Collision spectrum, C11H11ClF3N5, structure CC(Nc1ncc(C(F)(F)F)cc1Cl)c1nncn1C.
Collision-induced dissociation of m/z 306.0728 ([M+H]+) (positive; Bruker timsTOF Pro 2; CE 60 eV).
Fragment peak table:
84.056/100% 110.072/20%
141.026/20% 179.983/42%
187.049/26% 196.014/32%
197.010/36% 223.025/21%
